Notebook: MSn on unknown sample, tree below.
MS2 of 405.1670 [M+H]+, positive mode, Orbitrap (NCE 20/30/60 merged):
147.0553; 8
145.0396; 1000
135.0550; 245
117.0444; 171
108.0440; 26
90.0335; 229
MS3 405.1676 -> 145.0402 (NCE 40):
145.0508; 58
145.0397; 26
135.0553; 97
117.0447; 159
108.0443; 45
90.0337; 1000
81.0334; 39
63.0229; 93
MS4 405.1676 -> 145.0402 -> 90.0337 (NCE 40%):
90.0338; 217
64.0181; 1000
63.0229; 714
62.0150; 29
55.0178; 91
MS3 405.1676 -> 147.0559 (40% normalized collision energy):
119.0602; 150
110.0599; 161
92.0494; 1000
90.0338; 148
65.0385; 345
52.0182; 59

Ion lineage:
C21H21N6O3+ -(C13H16N4O2)-> C8H5N2O+ -(C2HNO)-> C6H4N+
C21H21N6O3+ -(C13H14N4O2)-> C8H7N2O+
Question: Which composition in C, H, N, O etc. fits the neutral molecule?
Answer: C21H20N6O3
Question: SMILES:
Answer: O=C1COCC(CC2CN(C(=O)c3cccc(-n4cnnn4)c3)c3ccccc32)N1
